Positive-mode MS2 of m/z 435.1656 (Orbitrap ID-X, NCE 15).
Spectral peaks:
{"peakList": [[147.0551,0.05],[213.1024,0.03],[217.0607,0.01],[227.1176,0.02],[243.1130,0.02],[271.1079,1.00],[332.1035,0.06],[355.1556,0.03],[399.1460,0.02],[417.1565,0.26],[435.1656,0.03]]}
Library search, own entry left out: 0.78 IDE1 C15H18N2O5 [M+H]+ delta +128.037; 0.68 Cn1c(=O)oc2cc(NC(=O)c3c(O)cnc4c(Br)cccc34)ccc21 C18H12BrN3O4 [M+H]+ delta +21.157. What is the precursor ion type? [M+H]+. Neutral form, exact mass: 434.1590. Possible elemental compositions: C23H22N4O5 (-1.6 ppm), C13H32Cl2N8S2 (+3.4 ppm), C17H35ClO6S2 (+4.5 ppm); 105 CHNOPSFCl formulas within 5 ppm. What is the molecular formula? C23H22N4O5. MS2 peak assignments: 417.1565 C23H21N4O4+, 332.1035 C19H14N3O3+, 271.1079 C15H15N2O3+, 213.1024 C13H13N2O+, 147.0551 C8H7N2O+. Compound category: Diazanaphthalenes / Benzodiazines. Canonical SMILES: CC1(C)NC2N(C1=O)c1ccccc1C2(O)CC(C(=O)O)n1cnc2ccccc2c1=O. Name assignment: Tryptoquivaline Q.
